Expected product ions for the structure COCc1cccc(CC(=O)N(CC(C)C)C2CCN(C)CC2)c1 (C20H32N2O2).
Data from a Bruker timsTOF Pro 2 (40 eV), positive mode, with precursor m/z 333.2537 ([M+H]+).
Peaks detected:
70.065	13
96.081	5
98.097	100
105.070	13
135.081	4
171.186	2
Collision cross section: 180.0
